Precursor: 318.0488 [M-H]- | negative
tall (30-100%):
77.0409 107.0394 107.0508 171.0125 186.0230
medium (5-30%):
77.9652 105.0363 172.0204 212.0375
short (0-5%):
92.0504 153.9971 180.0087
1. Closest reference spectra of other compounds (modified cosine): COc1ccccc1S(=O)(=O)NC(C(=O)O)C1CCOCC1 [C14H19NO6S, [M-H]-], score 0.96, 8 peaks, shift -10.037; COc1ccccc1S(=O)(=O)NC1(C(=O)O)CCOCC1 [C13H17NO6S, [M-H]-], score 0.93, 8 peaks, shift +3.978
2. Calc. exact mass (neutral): 319.0548
3. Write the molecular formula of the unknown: C12H17NO5S2
4. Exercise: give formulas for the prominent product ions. 186.0230 C7H8NO3S-; 171.0125 C7H7O3S-; 107.0508 C7H7O-; 107.0394 C3H9NOS-; 77.0409 C6H5-
5. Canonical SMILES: COc1ccccc1S(=O)(=O)NC(CCSC)C(=O)O
6. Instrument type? Bruker timsTOF Pro 2
7. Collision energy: 40 eV
8. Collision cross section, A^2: 169.4
